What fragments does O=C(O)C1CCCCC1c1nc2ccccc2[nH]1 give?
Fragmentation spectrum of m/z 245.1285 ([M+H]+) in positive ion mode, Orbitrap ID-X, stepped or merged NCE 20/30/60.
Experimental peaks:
high (>30%): m/z 171.0916 [C11H11N2+] 227.1179 [C14H15N2O+] 245.1283 [C14H17N2O2+]
mid (5-30%): m/z 81.0698 [C6H9+] 131.0603 [C8H7N2+] 132.0681 [C8H8N2+] 133.0759 [C8H9N2+] 145.0759 [C9H9N2+] 156.0680 [C10H8N2+] 199.1229 [C13H15N2+]
low (<5%): m/z 67.0541 [C5H7+] 79.0541 [C6H7+] 119.0603 [C7H7N2+]
